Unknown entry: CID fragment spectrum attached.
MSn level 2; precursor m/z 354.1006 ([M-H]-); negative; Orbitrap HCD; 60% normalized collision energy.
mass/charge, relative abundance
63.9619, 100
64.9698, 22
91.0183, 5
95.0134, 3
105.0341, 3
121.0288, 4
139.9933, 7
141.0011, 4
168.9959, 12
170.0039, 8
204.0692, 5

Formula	C16H21NO6S
Smiles	COc1cc(C(=O)O)ccc1S(=O)(=O)N(CC1CCOC1)C1CC1
